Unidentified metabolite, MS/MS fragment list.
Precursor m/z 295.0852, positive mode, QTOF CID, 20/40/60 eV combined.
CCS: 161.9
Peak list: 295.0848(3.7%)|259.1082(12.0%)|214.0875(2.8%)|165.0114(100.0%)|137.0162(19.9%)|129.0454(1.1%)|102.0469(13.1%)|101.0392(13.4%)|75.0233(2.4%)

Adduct [M+H]+ -> M = 295.0852 - 1.0073 = 294.0779 Da
Mass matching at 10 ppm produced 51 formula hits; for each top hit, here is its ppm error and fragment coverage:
C12H14N4O3S -2.5 ppm, 93%
C14H15ClN2O3 +2.7 ppm, 100%
C13H15N2O4P +3.3 ppm, 93%
C7H12ClFN8O2 +8.0 ppm, 100%
Coverage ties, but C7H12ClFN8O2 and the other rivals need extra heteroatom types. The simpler C14H15ClN2O3 is right (+2.7 ppm; RDBE 8).
My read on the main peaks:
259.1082 C14H15N2O3+, loss of hydrogen chloride (ClH)
165.0114 C9H6ClO+, loss of C5H10N2O2
137.0162 C8H6Cl+, loss of C6H10N2O3
102.0469 C8H6+, loss of C6H10ClN2O3
101.0392 C8H5+, loss of C6H11ClN2O3
Fragment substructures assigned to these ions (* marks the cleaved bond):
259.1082 *c1oc2ccccc2c1CN1CC(O)CC1C(N)=O
165.0114 *Cc1c(Cl)oc2ccccc12
Final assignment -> (2S,4R)-1-[(2-chloro-1-benzofuran-3-yl)methyl]-4-hydroxypyrrolidine-2-carboxamide, C14H15ClN2O3, c1cccc2oc(Cl)c(CN3CC(O)CC3C(N)=O)c12
